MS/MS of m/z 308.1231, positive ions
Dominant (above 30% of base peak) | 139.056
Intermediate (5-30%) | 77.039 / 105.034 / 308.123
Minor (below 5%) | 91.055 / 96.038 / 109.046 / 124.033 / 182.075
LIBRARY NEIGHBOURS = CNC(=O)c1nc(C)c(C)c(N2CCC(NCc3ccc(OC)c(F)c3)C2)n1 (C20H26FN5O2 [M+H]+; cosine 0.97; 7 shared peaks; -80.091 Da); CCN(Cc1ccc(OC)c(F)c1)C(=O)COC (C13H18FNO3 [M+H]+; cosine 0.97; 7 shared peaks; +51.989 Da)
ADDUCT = [M+H]+
FORMULA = C15H18FN3OS
GROUPS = methoxy, thioether, benzene ring, aryl fluoride
SMILES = COc1ccc(CSc2nnc3n2CCCCC3)cc1F
INSTRUMENT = Bruker timsTOF Pro 2
COLLISION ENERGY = stepped 20/40/60 eV
CCS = 169.5
